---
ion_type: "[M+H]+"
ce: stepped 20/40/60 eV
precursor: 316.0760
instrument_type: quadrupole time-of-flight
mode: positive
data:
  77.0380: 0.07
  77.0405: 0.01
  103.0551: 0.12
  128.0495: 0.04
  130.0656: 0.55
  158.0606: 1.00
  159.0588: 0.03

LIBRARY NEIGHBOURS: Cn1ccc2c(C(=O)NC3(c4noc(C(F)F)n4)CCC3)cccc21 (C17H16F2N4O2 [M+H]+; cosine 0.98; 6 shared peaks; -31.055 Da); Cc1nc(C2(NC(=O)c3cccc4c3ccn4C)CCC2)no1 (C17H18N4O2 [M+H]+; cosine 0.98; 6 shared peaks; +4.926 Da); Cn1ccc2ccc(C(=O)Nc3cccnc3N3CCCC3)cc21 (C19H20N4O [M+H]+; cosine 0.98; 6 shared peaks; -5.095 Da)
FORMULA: C15H13N3O3S
RDBE: 11
GROUPS: carboxylic acid, amide, benzene ring, indole, thiazole
SMILES: Cn1ccc2c(C(=O)NCc3nc(C(=O)O)cs3)cccc21
